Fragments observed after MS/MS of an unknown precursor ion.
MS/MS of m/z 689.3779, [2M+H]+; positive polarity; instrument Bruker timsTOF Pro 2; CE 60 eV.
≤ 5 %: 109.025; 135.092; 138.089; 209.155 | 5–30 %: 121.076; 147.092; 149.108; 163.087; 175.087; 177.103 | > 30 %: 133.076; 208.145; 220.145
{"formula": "C18H24N4O3", "smiles": "CCN1C(=O)CCC(CNC(=O)c2occc2C)C1c1cnn(C)c1"}
